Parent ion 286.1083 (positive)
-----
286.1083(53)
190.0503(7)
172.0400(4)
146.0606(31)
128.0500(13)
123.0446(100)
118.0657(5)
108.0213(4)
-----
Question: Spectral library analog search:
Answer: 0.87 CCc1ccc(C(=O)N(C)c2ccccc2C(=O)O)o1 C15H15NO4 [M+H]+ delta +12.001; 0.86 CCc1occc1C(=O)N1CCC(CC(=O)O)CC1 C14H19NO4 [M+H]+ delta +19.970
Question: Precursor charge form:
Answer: [M+H]+
Question: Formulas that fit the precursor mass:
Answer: C11H18F3NO2S (0.0 ppm), C16H15NO4 (+3.2 ppm), C8H20ClN5O2S (-5.6 ppm), C17H16FNS (+8.0 ppm); 31 CHNOPSFCl formulas within 10 ppm
Question: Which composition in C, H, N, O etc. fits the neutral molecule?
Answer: C16H15NO4
Question: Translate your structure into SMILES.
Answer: c1cc(CC)oc1C(=O)N1CCc2cc(C(=O)O)ccc21
Question: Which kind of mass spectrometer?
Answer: Bruker timsTOF Pro 2
Question: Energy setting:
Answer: 20/40/60 eV combined
Question: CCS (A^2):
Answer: 167.6
